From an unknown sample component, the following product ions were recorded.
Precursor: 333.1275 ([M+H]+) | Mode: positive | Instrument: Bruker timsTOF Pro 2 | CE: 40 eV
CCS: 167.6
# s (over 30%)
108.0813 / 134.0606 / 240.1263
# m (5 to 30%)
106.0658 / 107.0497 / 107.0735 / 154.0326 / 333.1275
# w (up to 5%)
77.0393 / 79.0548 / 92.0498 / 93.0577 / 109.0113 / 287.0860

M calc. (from [M+H]+): 333.1275 - 1.0073 = 332.1202 Da
Formula: C17H20N2O3S, +2.3 ppm, RDBE 9 (one of 74 candidates at 10 ppm).
Fragment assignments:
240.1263 C15H16N2O+, loss of C2H5O2S
154.0326 C7H8NOS+, loss of C10H13NO2
134.0606 C8H8NO+, loss of C9H13NO2S
108.0813 C7H10N+, loss of C10H11NO3S
107.0735 C7H9N+, loss of C10H12NO3S
106.0658 C7H8N+, loss of C10H13NO3S
93.0577 C6H7N+, loss of C11H14NO3S
Parts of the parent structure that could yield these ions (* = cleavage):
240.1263 *c1ccc(CNC(=O)Cc2ccncc2C)cc1
134.0606 *C(=O)Cc1ccncc1C
108.0813 *Cc1ccncc1C
107.0735 *Cc1ccncc1C
Match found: C17H20N2O3S / CCS(=O)(=O)c1ccc(CNC(=O)Cc2ccncc2C)cc1
